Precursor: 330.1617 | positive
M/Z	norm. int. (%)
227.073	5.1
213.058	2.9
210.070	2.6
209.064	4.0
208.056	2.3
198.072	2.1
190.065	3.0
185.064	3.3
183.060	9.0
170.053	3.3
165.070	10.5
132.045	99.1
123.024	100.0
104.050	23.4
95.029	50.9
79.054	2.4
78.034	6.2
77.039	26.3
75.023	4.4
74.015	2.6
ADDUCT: [M+H]+
NEUTRAL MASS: 329.1540
FORMULA: C18H20FN3O2
FRAGMENTS: 209.064 C14H8FN+; 185.064 C12H8FN+; 132.045 C8H6NO+; 123.024 C7H4FO+; 104.050 C7H6N+; 95.029 C6H4F+; 77.039 C6H5+; 75.023 C6H3+
DIAGNOSTIC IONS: 77.039 = phenyl
RDBE: 10
SMILES: CC(C)NC(=O)NCc1cccc(NC(=O)c2ccc(F)cc2)c1
INSTRUMENT: Bruker timsTOF Pro 2
COLLISION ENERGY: 60 eV
CCS: 179.3
